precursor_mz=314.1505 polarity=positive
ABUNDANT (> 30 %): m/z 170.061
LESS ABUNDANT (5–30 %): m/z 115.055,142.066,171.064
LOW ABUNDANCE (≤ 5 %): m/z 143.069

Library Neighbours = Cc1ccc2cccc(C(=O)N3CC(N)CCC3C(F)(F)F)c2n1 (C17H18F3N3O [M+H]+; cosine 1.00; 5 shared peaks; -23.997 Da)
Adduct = [M+H]+
Candidate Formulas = C17H19N3O3 (+1.9 ppm), C11H20N7O2P (+5.2 ppm), C11H21F2N3O5 (-5.4 ppm), C10H16FN9O2 (+6.8 ppm), C10H24N3O6P (+9.4 ppm); 35 CHNOPSFCl formulas within 10 ppm
Formula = C17H19N3O3
Smiles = COC1CC(C(N)=O)N(C(=O)c2cccc3ccc(C)nc23)C1
Instrument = Bruker timsTOF Pro 2
Collision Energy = 40 eV
Ccs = 165.5
